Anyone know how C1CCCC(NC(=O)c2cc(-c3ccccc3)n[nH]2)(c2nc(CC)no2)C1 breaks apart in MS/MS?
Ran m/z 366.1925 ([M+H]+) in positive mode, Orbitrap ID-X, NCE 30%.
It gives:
strong (>30%): 179.1178 188.0817 189.0657 268.1440
medium (5-30%): 81.0698 98.0963 171.0555
weak (<5%): 109.0646 251.1173
